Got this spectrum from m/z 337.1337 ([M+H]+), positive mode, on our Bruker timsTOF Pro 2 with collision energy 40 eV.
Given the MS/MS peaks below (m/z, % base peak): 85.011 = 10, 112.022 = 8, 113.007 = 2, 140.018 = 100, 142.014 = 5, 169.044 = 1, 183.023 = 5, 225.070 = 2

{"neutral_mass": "336.1256", "precursor_ion": "C15H21N4O3S+", "fragments": "140.018 C6H6NOS+; 112.022 C5H6NS+", "formula": "C15H20N4O3S", "rdbe": "8", "smiles": "CCc1ncsc1C(=O)N1CCOCC1c1nnc(C(C)C)o1", "name": "4-(4-ethyl-1,3-thiazole-5-carbonyl)-3-[5-(propan-2-yl)-1,3,4-oxadiazol-2-yl]morpholine"}
